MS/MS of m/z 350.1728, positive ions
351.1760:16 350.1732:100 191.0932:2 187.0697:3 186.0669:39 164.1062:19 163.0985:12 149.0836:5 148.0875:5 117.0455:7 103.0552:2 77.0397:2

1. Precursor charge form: [M+H]+
2. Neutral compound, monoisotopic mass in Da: 349.1651
3. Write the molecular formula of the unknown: C18H19N7O
4. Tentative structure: CNc1cc2c(nn1)CCN(C(=O)c1nn(-c3ccccc3)nc1C)C2
5. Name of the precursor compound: N-methyl-6-(5-methyl-2-phenyl-2H-1,2,3-triazole-4-carbonyl)-5H,6H,7H,8H-pyrido[4,3-c]pyridazin-3-amine
6. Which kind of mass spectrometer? Bruker timsTOF Pro 2
7. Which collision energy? 20/40/60 eV combined
8. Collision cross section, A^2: 192.6
